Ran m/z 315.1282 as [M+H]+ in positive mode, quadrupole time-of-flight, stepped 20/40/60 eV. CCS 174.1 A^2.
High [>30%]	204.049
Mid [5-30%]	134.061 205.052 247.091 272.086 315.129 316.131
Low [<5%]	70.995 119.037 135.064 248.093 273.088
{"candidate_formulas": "C13H25ClFO3P (-1.5 ppm), C16H18N4OS (+2.5 ppm), C10H21Cl2FN6 (+6.5 ppm); 45 CHNOPSFCl formulas within 10 ppm", "formula": "C16H18N4OS", "smiles": "COc1cccc(-c2nc(CNCCn3cccn3)cs2)c1"}
